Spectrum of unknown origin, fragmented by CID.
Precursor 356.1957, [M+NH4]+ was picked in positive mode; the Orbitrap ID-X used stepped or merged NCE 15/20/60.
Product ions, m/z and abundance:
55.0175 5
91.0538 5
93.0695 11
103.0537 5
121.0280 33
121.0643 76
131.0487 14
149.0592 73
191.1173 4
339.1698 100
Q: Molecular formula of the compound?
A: C20H22N2O3
Q: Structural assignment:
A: CCOc1ccccc1C(=O)Nc1ccc(C)c(N2CCCC2=O)c1
